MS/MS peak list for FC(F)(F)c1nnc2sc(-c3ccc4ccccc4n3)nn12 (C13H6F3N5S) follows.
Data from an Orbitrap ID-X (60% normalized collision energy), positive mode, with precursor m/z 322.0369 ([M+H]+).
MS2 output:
128.049 100 C9H6N+
129.044 7
146.060 45
